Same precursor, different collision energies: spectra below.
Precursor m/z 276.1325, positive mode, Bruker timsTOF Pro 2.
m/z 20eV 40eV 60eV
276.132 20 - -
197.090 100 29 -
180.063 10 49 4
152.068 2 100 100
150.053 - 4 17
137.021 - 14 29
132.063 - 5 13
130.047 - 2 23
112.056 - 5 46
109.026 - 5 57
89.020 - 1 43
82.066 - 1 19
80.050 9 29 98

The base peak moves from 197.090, C7H12F3N2O+, at the lowest energy to 152.068, C6H9F3N+, at the highest.
adduct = [M+H]+
fragments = 197.090 C7H12F3N2O+, 180.063 C7H9F3NO+, 152.068 C6H9F3N+, 150.053 C6H7F3N+, 137.021 C5H4F3O+, 132.063 C6H8F2N+, 112.056 C6H7FN+, 109.026 C4H4F3+
formula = C12H16F3N3O
smiles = CN1CC(C(=O)NCc2ccc[nH]2)C(C(F)(F)F)C1
